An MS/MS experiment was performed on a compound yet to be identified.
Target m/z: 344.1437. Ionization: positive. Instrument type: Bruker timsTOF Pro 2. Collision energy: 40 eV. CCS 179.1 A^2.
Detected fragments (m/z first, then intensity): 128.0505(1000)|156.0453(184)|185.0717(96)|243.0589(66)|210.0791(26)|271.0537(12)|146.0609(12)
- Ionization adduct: [M+H]+
- What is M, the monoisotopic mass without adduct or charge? 343.1354
- Can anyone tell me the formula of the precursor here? C18H22N3O2S+
- Label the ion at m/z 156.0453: C10H6NO+
- What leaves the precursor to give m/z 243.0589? C5H11NO
- Composition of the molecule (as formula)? C18H21N3O2S
- Functional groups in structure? amide, thioether, benzene ring, pyridine
- Structure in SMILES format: CC(C)N(C)C(=O)C1CSCN1C(=O)c1ccc2ccccc2n1
